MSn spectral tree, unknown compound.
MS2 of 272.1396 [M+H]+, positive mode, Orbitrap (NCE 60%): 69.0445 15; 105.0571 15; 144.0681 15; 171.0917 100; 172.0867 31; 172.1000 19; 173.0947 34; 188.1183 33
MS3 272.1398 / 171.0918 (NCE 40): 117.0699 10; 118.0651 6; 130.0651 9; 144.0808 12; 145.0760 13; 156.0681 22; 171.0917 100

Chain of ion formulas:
C15H18N3O2+, minus C4H7NO2 gives C11H11N2+
Question: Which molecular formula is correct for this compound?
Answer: C15H17N3O2
Question: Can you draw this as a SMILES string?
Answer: CC(NC(=O)C1(O)CC1)c1ccc(-n2ccnc2)cc1
